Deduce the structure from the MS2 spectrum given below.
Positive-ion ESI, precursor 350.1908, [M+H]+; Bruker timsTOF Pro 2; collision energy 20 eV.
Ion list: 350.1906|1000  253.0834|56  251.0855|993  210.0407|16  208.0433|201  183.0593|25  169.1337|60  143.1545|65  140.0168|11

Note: [M+H]+ assumed; M = 350.1908 - 1.0073 = 349.1835 Da.
Taking C18H27N3O2S from the 36 candidates at 10 ppm (+3.2 ppm error, RDBE 7).
Assigned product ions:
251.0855 C12H15N2O2S+, loss of C6H13N
208.0433 C10H10NO2S+, loss of C8H18N2
169.1337 C9H17N2O+, loss of C9H11NOS
143.1545 C8H19N2+, loss of C10H9NO2S
Formula C18H27N3O2S - structure Cc1cc(NC(=O)C2CC2)sc1C(=O)NCCN(C(C)C)C1CC1.
